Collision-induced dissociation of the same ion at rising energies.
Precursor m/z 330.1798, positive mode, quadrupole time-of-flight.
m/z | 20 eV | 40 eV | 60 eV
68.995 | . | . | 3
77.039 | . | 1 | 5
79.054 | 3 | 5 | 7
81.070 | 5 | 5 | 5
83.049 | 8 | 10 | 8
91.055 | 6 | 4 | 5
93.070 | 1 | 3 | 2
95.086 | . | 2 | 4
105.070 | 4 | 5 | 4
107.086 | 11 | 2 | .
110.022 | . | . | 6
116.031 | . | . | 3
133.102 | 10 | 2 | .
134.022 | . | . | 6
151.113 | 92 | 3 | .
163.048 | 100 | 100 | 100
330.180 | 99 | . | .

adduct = [M+H]+
fragments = 163.048 C6H6F3N2+, 151.113 C10H15O+, 133.102 C10H13+, 107.086 C8H11+, 83.049 C5H7O+
formula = C16H22F3N3O
smiles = FC(F)(F)c1nn(C)cc1CNC1C2CCOC2C12CCCC2
